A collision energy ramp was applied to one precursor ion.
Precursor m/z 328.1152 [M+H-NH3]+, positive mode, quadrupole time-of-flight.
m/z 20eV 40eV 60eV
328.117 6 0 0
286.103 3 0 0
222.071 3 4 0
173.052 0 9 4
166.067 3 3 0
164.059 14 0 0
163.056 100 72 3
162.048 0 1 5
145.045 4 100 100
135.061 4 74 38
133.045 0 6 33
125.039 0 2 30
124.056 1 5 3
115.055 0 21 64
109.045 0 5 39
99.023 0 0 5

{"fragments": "145.045 C10H6F+, 135.061 C9H8F+, 133.045 C9H6F+, 125.039 C10H5+, 115.055 C9H7+, 109.045 C7H6F+", "formula": "C19H18F2N2O2", "smiles": "NC(=O)CCN(C(=O)C1CC1c1ccc(F)cc1)c1ccc(F)cc1"}
